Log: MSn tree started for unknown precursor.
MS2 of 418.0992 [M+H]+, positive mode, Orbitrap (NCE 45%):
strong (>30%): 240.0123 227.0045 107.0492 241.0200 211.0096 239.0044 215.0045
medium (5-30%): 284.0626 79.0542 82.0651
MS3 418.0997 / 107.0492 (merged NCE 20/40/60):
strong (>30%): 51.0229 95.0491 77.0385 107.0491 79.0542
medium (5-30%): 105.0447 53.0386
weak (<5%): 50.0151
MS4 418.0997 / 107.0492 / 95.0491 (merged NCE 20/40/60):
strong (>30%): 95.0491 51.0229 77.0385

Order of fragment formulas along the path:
C20H21ClN3O3S+, minus C13H14ClN3O2S gives C7H7O+, minus C gives C6H7O+
Formula	C20H20ClN3O3S
Smiles	COc1ccc(Cl)c2sc(N3CCN(C(=O)COc4ccccc4)CC3)nc12
